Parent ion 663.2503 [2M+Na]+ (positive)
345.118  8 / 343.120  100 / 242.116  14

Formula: C15H20N4O2S
Instrument: Bruker timsTOF Pro 2
Collision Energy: 60 eV
Ccs: 257.9
